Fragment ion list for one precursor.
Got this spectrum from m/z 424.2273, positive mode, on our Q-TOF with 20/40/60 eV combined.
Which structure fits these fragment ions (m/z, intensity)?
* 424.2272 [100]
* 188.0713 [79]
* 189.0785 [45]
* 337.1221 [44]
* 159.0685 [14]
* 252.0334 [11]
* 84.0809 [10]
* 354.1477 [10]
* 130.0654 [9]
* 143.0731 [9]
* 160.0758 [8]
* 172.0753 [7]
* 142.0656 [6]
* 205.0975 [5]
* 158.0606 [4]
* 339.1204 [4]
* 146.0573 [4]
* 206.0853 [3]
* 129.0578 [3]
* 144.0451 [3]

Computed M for [M+H]+: 424.2273 - 1.0073 = 423.2200
85 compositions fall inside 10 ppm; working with C21H33N3O4S (+2.0 ppm; RDBE 7).
Formulas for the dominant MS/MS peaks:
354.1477 C16H24N3O4S+, loss of C5H10
337.1221 C16H21N2O4S+, loss of C5H13N
252.0334 C11H10NO4S+, loss of C10H24N2
189.0785 C11H11NO2+, loss of C10H23N2O2S
188.0713 C11H10NO2+, loss of C10H24N2O2S
159.0685 C10H9NO+, loss of C11H25N2O3S
143.0731 C10H9N+, loss of C11H25N2O4S
130.0654 C9H8N+, loss of C12H26N2O4S
84.0809 C5H10N+, loss of C16H24N2O4S; tetrahydropyridinium (piperidine type)
This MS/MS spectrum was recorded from CCC(C)(C)NC(=O)c1cc(S(=O)(=O)N2CCCCC2)ccc1N1CCOCC1, which has the formula C21H33N3O4S.
